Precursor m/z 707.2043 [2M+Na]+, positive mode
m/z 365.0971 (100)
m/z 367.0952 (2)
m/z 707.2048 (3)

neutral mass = 342.1072
formula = C15H22N2O3S2
instrument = Bruker timsTOF Pro 2
collision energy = 20 eV
ccs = 261.7
